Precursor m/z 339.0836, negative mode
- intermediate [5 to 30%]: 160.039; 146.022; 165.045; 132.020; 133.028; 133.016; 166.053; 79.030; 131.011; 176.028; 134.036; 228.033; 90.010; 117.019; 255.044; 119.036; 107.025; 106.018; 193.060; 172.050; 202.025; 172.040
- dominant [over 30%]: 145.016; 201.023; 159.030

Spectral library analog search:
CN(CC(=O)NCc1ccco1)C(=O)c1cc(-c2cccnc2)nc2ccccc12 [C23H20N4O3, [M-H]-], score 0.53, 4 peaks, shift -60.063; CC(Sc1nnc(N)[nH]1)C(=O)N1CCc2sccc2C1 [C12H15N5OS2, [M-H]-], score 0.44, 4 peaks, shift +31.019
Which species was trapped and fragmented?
[M-H]-
Candidate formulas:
C16H13FN6S (+0.7 ppm), C9H21N6O2PS2 (+1.1 ppm), C15H15ClF2N4O (+1.9 ppm), C8H20ClF2N4O4P (+8.8 ppm); 96 CHNOPSFCl formulas within 10 ppm
Molecular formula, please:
C15H15ClF2N4O
Translate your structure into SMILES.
Cn1ncc(NC(=O)N2CC(c3ccc(Cl)cc3)C2)c1C(F)F
MS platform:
Bruker timsTOF Pro 2
Energy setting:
60 eV
CCS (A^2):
182.8
